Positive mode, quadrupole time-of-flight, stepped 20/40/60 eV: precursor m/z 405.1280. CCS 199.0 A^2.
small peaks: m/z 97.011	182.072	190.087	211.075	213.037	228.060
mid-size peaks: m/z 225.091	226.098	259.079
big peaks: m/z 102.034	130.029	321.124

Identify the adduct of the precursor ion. [M+H]+. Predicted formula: C23H20N2O3S. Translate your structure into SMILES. COc1cc2c(cc1OC)C(c1cccs1)N(C(=O)c1cccc(C#N)c1)CC2.
